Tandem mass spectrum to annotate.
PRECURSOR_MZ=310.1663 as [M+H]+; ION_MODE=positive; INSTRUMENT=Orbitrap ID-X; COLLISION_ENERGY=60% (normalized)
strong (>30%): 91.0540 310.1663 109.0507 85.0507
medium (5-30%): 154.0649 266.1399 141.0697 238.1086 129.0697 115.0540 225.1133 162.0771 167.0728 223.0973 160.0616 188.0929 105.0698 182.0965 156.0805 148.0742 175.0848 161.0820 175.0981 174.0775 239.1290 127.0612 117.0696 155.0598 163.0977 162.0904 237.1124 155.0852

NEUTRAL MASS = 309.1590
FRAGMENTS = 266.1399 C15H16N5+, 238.1086 C13H12N5+, 225.1133 C13H13N4+, 162.0771 C7H8N5+, 91.0540 C7H7+
FORMULA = C17H19N5O
SMILES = Cc1nc2ncnn2c(N2CCOCC2)c1Cc1ccccc1
